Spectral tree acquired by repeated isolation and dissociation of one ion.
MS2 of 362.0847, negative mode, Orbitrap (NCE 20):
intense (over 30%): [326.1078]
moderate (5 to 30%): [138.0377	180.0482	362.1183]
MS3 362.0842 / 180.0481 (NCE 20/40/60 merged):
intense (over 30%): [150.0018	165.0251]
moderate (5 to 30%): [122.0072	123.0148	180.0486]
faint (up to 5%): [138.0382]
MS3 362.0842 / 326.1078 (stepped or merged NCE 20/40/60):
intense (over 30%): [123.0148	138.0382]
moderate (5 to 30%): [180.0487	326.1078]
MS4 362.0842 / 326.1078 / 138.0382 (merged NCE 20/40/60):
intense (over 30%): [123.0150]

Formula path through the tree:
C16H17ClN5OS-, minus C7H7ClN4 gives C9H10NOS-
C16H17ClN5OS-, minus ClH gives C16H16N5OS-, minus C9H8N4O gives C7H8NS-
adduct	[M+Cl]-
formula	C16H17N5OS
smiles	CSc1ccc(NC(=O)CCNc2cnc3cnccn23)cc1
name	3-({IMIDAZO[1,2-A]PYRAZIN-3-YL}AMINO)-N-[4-(METHYLSULFANYL)PHENYL]PROPANAMIDE
